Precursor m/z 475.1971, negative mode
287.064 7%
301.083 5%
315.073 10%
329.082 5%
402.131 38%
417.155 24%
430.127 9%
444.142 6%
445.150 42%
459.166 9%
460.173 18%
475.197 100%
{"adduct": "[M-H]-", "neutral_mass": "476.2060", "formula": "C26H28N4O5", "fragments": "460.173 C25H24N4O5-, 459.166 C25H23N4O5-, 445.150 C24H21N4O5-, 444.142 C24H20N4O5-, 417.155 C23H21N4O4-", "smiles": "COCCCNC(=O)c1cc(-c2ccc(OC)c(OC)c2)nc2n[nH]c(-c3ccc(OC)cc3)c12", "instrument": "Orbitrap ID-X", "collision_energy": "merged NCE 20/45/60"}
